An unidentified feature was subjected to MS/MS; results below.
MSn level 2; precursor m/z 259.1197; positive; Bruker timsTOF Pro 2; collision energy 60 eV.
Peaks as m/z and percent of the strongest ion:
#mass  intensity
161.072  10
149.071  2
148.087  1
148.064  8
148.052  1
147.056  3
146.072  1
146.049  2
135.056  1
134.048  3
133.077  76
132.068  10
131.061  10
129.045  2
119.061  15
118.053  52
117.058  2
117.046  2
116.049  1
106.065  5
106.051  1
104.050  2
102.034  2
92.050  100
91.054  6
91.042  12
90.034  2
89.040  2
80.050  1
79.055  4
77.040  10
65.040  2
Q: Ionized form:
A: [M+H]+
Q: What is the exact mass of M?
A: 258.1117
Q: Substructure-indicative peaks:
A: 77.040 = phenyl
Q: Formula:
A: C13H14N4O2
Q: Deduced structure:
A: C(C)c1nc(Cn2c(=O)n(C)c3ccccc32)no1
